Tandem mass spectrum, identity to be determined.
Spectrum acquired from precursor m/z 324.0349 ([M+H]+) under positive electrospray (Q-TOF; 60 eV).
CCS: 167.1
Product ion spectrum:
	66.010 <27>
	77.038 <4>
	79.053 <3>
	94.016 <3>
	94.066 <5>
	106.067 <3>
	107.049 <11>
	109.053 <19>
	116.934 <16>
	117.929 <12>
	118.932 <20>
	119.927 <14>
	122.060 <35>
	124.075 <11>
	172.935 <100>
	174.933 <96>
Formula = C13H14BrN3O2
Smiles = C(C)Oc1ccc(NC(=O)c2[nH]ncc2Br)cc1C
